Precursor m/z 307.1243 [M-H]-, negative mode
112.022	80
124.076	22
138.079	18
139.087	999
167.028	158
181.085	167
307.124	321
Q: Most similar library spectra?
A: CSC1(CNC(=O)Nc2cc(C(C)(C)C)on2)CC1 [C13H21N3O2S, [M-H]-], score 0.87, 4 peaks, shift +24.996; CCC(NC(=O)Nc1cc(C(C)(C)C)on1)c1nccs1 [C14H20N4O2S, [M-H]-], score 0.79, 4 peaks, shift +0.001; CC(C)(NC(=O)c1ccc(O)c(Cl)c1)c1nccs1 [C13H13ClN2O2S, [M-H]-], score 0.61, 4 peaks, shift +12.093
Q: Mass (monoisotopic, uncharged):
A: 308.1307
Q: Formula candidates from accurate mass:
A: C9H15F3N8O (-1.7 ppm), C14H20N4O2S (+2.9 ppm), C15H21N2O3P (+8.4 ppm); 34 CHNOPSFCl formulas within 10 ppm
Q: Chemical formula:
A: C14H20N4O2S
Q: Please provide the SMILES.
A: Cc1nc(CNC(=O)Nc2cc(C(C)(C)C)on2)sc1C
Q: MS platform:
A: Bruker timsTOF Pro 2
Q: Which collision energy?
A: 20 eV
